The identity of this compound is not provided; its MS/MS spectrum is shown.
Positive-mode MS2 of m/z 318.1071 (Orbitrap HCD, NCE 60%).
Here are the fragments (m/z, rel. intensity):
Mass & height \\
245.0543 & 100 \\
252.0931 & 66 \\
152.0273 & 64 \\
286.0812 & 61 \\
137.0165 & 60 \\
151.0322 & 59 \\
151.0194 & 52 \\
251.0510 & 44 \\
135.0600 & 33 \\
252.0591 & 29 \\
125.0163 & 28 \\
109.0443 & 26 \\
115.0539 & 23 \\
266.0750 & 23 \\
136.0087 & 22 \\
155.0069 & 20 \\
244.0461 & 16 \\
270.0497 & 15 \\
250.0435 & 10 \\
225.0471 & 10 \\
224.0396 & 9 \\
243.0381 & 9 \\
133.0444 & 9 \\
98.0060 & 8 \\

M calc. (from [M+H]+): 318.1071 - 1.0073 = 317.0998 Da
Candidates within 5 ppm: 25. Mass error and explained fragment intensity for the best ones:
C16H16FN3OS 0.0 ppm, 99%
C15H18ClF2NO2 +1.3 ppm, 89%
C14H18F2NO3P +1.9 ppm, 85%
In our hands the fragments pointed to C16H16FN3OS: 0.0 ppm, RDBE 10.
Subformula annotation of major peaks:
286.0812 C15H13FN3S+, loss of methanol (CH4O)
152.0273 C6H6N3S+, loss of C10H11FO
151.0194 C6H5N3S+, loss of C10H12FO
137.0165 C6H5N2S+, loss of C10H12FNO
135.0600 C9H8F+, loss of C7H9N3OS
Substructures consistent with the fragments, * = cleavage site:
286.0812 *C(C)(CNc1nc2cnccc2s1)c1ccccc1F
152.0273 *Nc1nc2cnccc2s1
151.0194 *Nc1nc2cnccc2s1
137.0165 *c1nc2cnccc2s1
ID: COC(C)(CNc1nc2cnccc2s1)c1ccccc1F  FORMULA: C16H16FN3OS
